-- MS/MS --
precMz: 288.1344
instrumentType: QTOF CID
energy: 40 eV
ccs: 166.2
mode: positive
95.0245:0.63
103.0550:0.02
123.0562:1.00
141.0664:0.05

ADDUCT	[M+H]+
NEUTRAL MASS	287.1270
CANDIDATE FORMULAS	C15H17N3O3 (+0.5 ppm), C12H21ClF3NO (+2.6 ppm), C14H22ClNO3 (-5.9 ppm), C13H14FN7 (-8.2 ppm); 29 CHNOPSFCl formulas within 10 ppm
FORMULA	C15H17N3O3
FRAGMENTS	123.0562 C6H7N2O+, 95.0245 C4H3N2O+
SMILES	n1(CC)cc(C(=O)NCC(C(=O)O)c2ccccc2)cn1
